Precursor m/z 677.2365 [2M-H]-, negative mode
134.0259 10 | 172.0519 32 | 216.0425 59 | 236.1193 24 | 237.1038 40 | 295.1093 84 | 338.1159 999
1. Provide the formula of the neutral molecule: C18H17N3O4
2. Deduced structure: Cc1ccc(C)c(OCC(=O)Nc2cccc(-c3noc(=O)[nH]3)c2)c1
3. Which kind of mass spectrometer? Bruker timsTOF Pro 2
4. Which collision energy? 20/40/60 eV combined
5. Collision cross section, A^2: 263.8
